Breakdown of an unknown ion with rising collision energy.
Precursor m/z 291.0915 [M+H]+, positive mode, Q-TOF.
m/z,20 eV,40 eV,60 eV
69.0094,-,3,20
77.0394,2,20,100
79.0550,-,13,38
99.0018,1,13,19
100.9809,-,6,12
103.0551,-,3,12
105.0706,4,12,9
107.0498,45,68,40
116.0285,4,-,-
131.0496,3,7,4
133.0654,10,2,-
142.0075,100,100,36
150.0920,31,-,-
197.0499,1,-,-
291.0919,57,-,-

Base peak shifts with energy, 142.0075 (C4H4N3OS+) first, then 77.0394 (C6H5+) at the top of the ramp.
formula: C13H14N4O2S
smiles: Cc1nnc(NC(=O)N2CC(Oc3ccccc3)C2)s1
